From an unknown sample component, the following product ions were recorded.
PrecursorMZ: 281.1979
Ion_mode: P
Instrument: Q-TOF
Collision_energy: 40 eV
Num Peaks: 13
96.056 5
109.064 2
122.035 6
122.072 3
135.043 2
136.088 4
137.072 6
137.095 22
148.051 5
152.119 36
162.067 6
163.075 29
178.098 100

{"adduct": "[M+H]+", "precursor_ion": "C14H25N4O2+", "fragments": "178.098 C9H12N3O+; 162.067 C8H8N3O+; 152.119 C8H14N3+; 122.035 C5H4N3O+; 96.056 C4H6N3+", "formula": "C14H24N4O2", "smiles": "CCC(COC)NC(=O)Nc1cnc(C(C)(C)C)nc1"}
